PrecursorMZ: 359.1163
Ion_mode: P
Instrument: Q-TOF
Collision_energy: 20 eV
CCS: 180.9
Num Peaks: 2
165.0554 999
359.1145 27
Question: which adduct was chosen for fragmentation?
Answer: [M+H]+
Question: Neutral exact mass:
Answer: 358.1084
Question: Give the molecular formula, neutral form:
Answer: C19H19ClN2O3
Question: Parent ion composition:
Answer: C19H20ClN2O3+
Question: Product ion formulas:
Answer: 165.0554 C9H9O3+
Question: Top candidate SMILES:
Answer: COc1ccc(C(=O)NCCc2c[nH]c3c(Cl)cccc23)c(OC)c1
